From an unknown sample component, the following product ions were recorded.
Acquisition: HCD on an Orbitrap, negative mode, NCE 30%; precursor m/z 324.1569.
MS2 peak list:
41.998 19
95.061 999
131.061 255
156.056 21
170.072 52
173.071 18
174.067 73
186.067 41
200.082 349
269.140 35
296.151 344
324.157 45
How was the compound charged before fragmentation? [M-H]-. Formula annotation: C16H19N7O. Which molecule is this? EiM08-40251. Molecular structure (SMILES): Cc1cc(C)n(CCNC(=O)c2ccc(C)c(-n3cnnn3)c2)n1.
